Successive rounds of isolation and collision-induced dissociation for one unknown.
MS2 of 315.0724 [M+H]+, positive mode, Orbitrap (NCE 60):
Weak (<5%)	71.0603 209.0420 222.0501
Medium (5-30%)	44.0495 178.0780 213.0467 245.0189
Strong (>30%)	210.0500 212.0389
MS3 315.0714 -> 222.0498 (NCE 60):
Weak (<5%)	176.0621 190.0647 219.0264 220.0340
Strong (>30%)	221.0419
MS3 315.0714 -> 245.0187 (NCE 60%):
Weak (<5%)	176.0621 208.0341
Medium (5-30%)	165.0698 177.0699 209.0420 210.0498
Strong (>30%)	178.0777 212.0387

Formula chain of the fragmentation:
C17H16ClN2S+ -(C2H6ClN2)-> C15H10S+
C17H16ClN2S+ -(C3H6N2)-> C14H10ClS+
Determine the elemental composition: C17H15ClN2S. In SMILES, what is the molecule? Clc1ccc2c(c1)C(C1=NCCN1)c1ccccc1CS2.
